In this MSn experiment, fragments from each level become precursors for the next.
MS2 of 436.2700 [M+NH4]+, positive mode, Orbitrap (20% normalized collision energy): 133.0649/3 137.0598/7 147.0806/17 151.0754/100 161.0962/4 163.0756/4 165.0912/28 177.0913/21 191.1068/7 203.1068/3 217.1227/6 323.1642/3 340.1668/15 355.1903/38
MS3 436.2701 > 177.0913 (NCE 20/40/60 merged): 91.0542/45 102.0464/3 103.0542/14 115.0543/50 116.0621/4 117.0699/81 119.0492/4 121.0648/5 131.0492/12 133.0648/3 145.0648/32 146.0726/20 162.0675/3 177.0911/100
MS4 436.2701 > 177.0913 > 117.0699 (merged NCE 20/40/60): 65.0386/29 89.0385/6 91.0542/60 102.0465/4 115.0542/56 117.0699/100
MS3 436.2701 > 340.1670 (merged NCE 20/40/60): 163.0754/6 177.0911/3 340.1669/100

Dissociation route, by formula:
C24H38NO6+ -(C13H25NO4)-> C11H13O2+ -(C2H4O2)-> C9H9+
C24H38NO6+ -(C3H14NO2)-> C21H24O4+
From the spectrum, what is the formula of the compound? C24H34O6
Compound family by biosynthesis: Shikimates and Phenylpropanoids; Lignans; Dibenzylbutane lignans
Best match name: Phyllanthin
Enter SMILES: COCC(Cc1ccc(OC)c(OC)c1)C(COC)Cc1ccc(OC)c(OC)c1
